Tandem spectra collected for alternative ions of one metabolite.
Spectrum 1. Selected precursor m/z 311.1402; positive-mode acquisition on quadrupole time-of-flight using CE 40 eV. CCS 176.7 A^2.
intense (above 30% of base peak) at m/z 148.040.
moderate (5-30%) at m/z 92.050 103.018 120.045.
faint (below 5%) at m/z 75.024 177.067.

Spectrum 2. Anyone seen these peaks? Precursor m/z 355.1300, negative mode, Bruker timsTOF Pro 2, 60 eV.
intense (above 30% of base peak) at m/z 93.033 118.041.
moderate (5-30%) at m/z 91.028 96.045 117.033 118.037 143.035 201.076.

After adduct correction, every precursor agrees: 310.1329 from 311.1402 as [M+H]+, 310.1318 from 355.1300 as [M+HCOO]-.
formula	C18H18N2O3
fragments	from the [M+H]+ precursor, 148.040 C8H6NO2+; 120.045 C7H6NO+; 103.018 C7H3O+; 92.050 C6H6N+
smiles	NC(=O)c1cccc(C(=O)N2CCC(Oc3ccccc3)C2)c1
name	3-(3-phenoxypyrrolidine-1-carbonyl)benzamide
